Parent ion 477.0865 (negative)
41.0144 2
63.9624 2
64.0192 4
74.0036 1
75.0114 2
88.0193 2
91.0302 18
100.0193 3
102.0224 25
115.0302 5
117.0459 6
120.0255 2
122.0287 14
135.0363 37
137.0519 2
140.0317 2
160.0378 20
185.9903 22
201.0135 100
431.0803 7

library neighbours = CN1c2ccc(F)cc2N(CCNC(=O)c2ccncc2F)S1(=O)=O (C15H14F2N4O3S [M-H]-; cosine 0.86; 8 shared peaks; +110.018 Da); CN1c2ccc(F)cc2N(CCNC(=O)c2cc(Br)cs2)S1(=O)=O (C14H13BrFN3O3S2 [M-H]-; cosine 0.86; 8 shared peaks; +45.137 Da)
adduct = [M+HCOO]-
formula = C17H16F4N4O3S
precursor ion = C18H17F4N4O5S-
neutral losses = CH2O2 (formic acid from the adduct) to 431.0803
groups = aniline nitrogen, sulfonamide, urea, benzene ring, trifluoromethyl, aryl fluoride
smiles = CN1c2ccc(F)cc2N(CCNC(=O)Nc2ccccc2C(F)(F)F)S1(=O)=O
instrument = Orbitrap ID-X, MSn scans merged into one pseudo-MS2
collision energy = stepped or merged NCE 15/20/40/60
